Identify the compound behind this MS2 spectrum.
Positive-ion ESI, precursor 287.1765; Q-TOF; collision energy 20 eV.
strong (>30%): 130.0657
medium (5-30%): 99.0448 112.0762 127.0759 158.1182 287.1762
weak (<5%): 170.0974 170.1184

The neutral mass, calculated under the [M+H]+ assumption, is 287.1765 - 1.0073 = 286.1692 Da.
My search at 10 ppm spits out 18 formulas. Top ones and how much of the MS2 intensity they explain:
C14H23FN2O3 -0.2 ppm, 29%
C8H24FN6O2P +3.4 ppm, 83%
C17H22N2O2 +3.8 ppm, 100%
C14H26N2O2S -8.0 ppm, 29%
C17H22N2O2 (+3.8 ppm, RDBE 8) gives the best fit to the product ions.
Going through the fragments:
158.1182 C8H16NO2+, loss of C9H7N
130.0657 C9H8N+, loss of C8H15NO2
127.0759 C7H11O2+, loss of C10H12N2
112.0762 C6H10NO+, loss of C11H13NO
99.0448 C5H7O2+, loss of C12H16N2
Bond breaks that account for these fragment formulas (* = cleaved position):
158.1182 *N(C)C(=O)C1CC(OCC)C1
130.0657 *Cc1cccc2[nH]ccc12
127.0759 *C(=O)C1CC(OCC)C1
112.0762 *C1CC(C(=O)N(*)C)C1
Here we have 3-ethoxy-N-[(1H-indol-4-yl)methyl]-N-methylcyclobutane-1-carboxamide, C17H22N2O2, whose SMILES is c1cc2c(CN(C)C(=O)C3CC(OCC)C3)cccc2[nH]1.
